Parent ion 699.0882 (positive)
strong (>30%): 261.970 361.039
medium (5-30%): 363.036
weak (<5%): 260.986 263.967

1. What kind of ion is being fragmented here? [2M+Na]+
2. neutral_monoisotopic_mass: 338.0492
3. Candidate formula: C15H15ClN2O3S
4. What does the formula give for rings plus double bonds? 9
5. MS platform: Bruker timsTOF Pro 2
6. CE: stepped 20/40/60 eV
7. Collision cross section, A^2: 251.7
